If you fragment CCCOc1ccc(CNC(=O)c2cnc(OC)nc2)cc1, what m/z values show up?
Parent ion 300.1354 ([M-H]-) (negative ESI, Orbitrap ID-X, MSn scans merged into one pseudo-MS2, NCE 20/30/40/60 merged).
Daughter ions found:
(41.998 36) <CNO->
(44.014 3) <CH2NO->
(50.004 8)
(65.014 4) <C3HN2->
(68.014 8)
(95.025 100) <C4H3N2O->
(109.040 9)
(300.133 40)
